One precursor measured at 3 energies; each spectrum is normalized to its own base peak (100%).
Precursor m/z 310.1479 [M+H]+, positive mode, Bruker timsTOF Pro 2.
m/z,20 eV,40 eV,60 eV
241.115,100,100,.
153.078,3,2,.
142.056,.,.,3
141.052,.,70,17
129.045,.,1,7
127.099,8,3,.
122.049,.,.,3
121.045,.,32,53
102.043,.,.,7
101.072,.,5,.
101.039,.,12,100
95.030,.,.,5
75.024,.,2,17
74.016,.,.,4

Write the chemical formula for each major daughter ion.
241.115 C12H15F2N2O+; 141.052 C8H7F2+; 121.045 C8H6F+
What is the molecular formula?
C14H17F2N5O
Which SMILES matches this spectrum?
CC(Cn1cncn1)NC(=O)NCCc1cc(F)ccc1F
